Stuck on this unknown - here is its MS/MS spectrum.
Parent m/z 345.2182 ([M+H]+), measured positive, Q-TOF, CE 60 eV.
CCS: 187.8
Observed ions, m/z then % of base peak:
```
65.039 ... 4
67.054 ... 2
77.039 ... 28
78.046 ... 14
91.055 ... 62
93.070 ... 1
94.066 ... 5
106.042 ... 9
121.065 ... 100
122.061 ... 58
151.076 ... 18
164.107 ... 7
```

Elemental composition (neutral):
C20H28N2O3
2D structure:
c1(C)c(C(=O)N(C)Cc2ccc(OC)cc2OC)cc(C)n1C(C)C
Which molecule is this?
N-[(2,4-dimethoxyphenyl)methyl]-N,2,5-trimethyl-1-(propan-2-yl)-1H-pyrrole-3-carboxamide
